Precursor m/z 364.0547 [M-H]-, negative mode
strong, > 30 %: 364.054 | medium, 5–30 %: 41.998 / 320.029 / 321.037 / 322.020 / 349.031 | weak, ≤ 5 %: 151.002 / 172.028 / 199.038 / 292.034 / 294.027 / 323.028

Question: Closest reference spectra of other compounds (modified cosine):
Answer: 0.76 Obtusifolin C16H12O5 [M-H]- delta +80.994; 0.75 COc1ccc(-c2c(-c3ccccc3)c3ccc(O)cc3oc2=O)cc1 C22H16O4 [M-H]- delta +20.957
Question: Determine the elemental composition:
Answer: C19H12FN3O2S
Question: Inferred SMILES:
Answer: CC1=NN=C(c2cc3c(F)cccc3s2)c2cc3oc(=O)[nH]c3cc2C1
Question: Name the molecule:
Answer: Afizagabar
Question: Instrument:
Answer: Orbitrap ID-X
Question: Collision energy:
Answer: stepped or merged NCE 20/45/60
